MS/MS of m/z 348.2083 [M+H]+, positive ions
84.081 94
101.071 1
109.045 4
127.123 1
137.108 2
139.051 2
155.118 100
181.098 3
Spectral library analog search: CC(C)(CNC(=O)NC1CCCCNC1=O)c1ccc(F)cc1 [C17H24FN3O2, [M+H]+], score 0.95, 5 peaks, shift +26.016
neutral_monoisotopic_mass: 347.2009
Q: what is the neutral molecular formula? C19H26FN3O2
Identify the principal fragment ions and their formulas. 155.118 C8H15N2O+; 109.045 C7H6F+; 84.081 C5H10N+
Predicted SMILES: CCC(Cc1ccc(F)cc1)NC(=O)NC1CCN(C2CCC2)C1=O
Identity: 3-(1-cyclobutyl-2-oxopyrrolidin-3-yl)-1-[1-(4-fluorophenyl)butan-2-yl]urea
Instrument: Bruker timsTOF Pro 2
Energy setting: 40 eV
Collision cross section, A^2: 179.0
